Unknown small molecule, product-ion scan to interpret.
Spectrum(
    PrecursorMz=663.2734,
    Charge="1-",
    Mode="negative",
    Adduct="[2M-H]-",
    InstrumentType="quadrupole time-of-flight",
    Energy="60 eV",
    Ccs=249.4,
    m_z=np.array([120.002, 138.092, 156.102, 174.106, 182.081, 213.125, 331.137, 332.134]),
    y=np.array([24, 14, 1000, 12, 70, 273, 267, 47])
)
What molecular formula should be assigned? C14H24N2O5S. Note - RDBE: 4. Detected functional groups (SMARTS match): carboxylic acid, urea, piperidine. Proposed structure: CN(C(=O)N1CCC(CCC(=O)O)CC1)C1CCS(=O)(=O)C1.
